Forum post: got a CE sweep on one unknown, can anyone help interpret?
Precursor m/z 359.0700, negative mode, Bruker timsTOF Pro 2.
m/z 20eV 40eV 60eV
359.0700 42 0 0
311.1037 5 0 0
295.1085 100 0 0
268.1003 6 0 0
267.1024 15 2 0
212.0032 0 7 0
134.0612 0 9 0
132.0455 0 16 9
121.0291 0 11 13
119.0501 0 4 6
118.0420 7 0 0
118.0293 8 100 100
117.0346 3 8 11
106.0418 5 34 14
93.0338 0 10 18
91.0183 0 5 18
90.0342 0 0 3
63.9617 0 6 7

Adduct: [M-H]-
Fragments: 132.0455 C8H6NO-; 121.0291 C7H5O2-; 118.0293 C7H4NO-; 117.0346 C8H5O-; 106.0418 C7H6O-; 93.0338 C6H5O-; 91.0183 C6H3O-
Formula: C17H16N2O5S
Smiles: CC(NS(=O)(=O)Cc1noc2ccccc12)c1ccc2c(c1)OCO2
Name: N-[1-(1,3-dioxaindan-5-yl)ethyl]-1-(1,2-benzoxazol-3-yl)methanesulfonamide
